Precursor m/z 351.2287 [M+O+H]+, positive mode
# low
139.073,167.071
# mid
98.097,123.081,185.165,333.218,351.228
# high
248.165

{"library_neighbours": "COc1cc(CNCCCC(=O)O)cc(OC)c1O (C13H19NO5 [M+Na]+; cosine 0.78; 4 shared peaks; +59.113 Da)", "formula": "C19H30N2O3", "fragments": "333.218 C19H29N2O3+; 248.165 C15H22NO2+; 185.165 C10H21N2O+; 123.081 C8H11O+; 98.097 C6H12N+", "smiles": "CCC1CN(C(=O)C(C)c2cc(C)oc2C)CC1N1CCOCC1", "instrument": "Bruker timsTOF Pro 2", "collision_energy": "20 eV", "ccs": "181.2"}
